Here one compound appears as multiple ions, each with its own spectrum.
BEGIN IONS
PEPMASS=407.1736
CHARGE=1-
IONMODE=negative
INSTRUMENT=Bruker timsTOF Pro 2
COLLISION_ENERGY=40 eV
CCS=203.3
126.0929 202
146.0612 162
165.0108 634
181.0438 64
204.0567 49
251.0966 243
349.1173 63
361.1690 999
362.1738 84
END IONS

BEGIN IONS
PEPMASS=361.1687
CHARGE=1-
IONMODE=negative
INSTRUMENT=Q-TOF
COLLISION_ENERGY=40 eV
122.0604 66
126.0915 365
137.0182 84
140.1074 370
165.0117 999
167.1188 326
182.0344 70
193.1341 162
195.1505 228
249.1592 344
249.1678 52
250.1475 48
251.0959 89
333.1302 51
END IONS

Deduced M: 362.1754 from 407.1736 as [M+HCOO]-, 362.1760 from 361.1687 as [M-H]-.
{"formula": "C20H27ClN2O2", "fragments": "from the [M-H]- precursor, 249.1592 C14H21N2O2-, 167.1188 C9H15N2O-, 165.0117 C9H6ClO-, 140.1074 C8H14NO-, 126.0915 C7H12NO-", "smiles": "O=C(CCc1ccccc1Cl)NC1CCN(C(=O)C2CCCCC2)C1"}
